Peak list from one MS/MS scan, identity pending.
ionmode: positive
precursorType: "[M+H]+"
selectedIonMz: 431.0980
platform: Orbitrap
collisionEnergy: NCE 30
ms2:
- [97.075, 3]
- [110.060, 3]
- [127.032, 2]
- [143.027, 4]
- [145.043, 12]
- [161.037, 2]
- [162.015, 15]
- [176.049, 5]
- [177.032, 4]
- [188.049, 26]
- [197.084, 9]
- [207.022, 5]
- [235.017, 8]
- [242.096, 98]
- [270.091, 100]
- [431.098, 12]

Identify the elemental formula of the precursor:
C15H23N6O3S3+
Fragmentation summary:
270.091 C11H16N3O3S+; 242.096 C10H16N3O2S+; 188.049 C6H10N3O2S+
Formula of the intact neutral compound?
C15H22N6O3S3
Note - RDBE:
8
Candidate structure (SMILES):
C(C)n1cnc(S(=O)(=O)N2CCC(C(=O)Nc3nnc(SCC)s3)CC2)c1
Identity:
1-[(1-ETHYL-1H-IMIDAZOL-4-YL)SULFONYL]-N-[5-(ETHYLSULFANYL)-1,3,4-THIADIAZOL-2-YL]PIPERIDINE-4-CARBOXAMIDE
